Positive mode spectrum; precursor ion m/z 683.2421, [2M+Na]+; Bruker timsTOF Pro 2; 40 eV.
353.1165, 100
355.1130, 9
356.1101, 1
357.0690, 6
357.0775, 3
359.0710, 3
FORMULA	C15H18N6OS
PRECURSOR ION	C30H36N12NaO2S2+
